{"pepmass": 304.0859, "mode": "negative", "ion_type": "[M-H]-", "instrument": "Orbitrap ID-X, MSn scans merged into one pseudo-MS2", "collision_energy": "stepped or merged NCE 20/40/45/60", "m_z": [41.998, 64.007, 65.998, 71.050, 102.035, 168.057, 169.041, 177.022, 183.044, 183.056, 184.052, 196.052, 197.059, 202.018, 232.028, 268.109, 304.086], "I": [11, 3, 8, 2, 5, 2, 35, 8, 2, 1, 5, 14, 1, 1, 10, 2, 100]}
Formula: C15H16ClN3O2
Smiles: c1cccc(-c2[nH]ncc2C(=O)N2CC(O)(CC)C2)c1Cl
